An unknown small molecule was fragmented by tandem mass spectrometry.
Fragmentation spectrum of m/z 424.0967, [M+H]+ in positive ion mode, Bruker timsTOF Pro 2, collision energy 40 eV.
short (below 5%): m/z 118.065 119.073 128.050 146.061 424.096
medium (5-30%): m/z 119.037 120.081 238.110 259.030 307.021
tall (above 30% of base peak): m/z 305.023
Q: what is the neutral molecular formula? C21H17N3O5S. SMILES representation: O=C(c1ccc(NS(=O)(=O)c2cccc([N+](=O)[O-])c2)cc1)N1CCc2ccccc21.
